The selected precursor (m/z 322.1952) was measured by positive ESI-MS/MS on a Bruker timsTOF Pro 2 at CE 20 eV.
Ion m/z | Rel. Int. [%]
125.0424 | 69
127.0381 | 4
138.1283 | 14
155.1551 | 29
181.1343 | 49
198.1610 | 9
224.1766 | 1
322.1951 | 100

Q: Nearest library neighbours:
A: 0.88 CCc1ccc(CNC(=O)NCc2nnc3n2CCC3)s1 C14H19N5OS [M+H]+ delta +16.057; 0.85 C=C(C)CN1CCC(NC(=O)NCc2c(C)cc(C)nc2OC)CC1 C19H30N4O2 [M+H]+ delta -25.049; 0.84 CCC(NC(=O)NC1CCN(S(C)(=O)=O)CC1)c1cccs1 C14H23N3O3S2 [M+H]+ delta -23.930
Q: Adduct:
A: [M+H]+
Q: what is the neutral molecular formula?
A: C17H27N3OS
Q: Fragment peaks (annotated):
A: 181.1343 C10H17N2O+; 155.1551 C9H19N2+; 125.0424 C7H9S+
Q: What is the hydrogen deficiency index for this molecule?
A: 6
Q: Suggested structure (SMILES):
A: C=C(C)CN1CCC(NC(=O)NC(C)c2ccc(C)s2)CC1
